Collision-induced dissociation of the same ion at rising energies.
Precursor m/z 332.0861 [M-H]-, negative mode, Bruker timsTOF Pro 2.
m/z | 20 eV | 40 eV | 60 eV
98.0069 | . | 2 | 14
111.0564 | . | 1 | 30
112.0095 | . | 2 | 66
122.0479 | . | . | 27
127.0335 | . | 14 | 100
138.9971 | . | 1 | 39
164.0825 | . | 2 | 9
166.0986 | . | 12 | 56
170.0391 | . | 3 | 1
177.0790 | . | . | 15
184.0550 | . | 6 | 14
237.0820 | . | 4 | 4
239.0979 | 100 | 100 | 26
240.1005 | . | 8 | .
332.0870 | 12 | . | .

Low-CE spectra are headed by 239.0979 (C10H15N4OS-); high-CE spectra are headed by 127.0335 (C5H7N2S-).
Question: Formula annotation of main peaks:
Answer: 239.0979 C10H15N4OS-, 184.0550 C7H10N3OS-, 138.9971 C5H3N2OS-, 127.0335 C5H7N2S-, 111.0564 C5H7N2O-, 98.0069 C4H4NS-
Question: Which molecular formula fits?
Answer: C11H19N5O3S2
Question: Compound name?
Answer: N-methyl-4-[3-methyl-5-(methylamino)-1,2-thiazole-4-carbonyl]piperazine-1-sulfonamide
Question: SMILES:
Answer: CNc1snc(C)c1C(=O)N1CCN(S(=O)(=O)NC)CC1
